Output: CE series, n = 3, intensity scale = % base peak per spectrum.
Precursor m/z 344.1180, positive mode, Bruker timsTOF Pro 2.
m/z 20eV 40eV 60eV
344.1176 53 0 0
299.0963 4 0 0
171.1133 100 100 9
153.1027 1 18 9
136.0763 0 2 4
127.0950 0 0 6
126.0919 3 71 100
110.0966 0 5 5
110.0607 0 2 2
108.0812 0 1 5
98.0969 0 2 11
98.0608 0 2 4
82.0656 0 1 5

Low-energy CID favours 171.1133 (C8H15N2O2+), whereas high-energy CID favours 126.0919 (C7H12NO+).
ADDUCT: [M+H]+
FRAGMENTS: 171.1133 C8H15N2O2+; 153.1027 C8H13N2O+; 126.0919 C7H12NO+; 98.0969 C6H12N+
FORMULA: C15H19ClFN3O3
SMILES: CC(C(=O)Nc1cc(Cl)ccc1F)N1CCCC(O)(C(N)=O)C1
NAME: 1-{1-[(5-chloro-2-fluorophenyl)carbamoyl]ethyl}-3-hydroxypiperidine-3-carboxamide
